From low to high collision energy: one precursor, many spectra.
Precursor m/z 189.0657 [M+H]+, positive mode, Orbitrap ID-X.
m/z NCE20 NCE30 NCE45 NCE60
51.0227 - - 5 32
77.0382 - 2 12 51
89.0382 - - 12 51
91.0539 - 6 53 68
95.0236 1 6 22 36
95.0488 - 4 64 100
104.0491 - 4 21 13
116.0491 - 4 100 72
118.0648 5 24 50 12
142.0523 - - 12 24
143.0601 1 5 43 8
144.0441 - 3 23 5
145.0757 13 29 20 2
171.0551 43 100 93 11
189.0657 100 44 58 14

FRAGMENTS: 171.0551 C10H7N2O+; 145.0757 C9H9N2+; 143.0601 C9H7N2+; 142.0523 C9H6N2+; 95.0236 C4H3N2O+; 77.0382 C6H5+
FORMULA: C10H8N2O2
SMILES: O=C(O)c1ccnn1-c1ccccc1
NAME: 1-phenyl-1H-pyrazole-5-carboxylic acid
